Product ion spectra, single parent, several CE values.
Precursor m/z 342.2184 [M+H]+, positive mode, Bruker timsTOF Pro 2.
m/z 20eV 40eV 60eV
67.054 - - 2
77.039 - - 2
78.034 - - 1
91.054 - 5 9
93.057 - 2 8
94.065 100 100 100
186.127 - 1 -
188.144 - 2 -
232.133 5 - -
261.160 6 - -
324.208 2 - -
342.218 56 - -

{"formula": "C20H27N3O2", "smiles": "Cn1cccc1CNC(=O)CC1(O)CCCN(Cc2ccccc2)C1"}
